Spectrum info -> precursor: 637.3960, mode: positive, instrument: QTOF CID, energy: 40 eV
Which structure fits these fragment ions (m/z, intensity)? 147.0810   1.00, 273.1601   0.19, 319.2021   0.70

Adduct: [2M+H]+
Neutral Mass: 318.1943
Formula: C18H26N2O3
Rdbe: 7
Groups: amide, carbamate, benzene ring, piperidine
Smiles: c1cc(C(C)C)ccc1C(=O)NC1CCN(C(=O)OCC)CC1
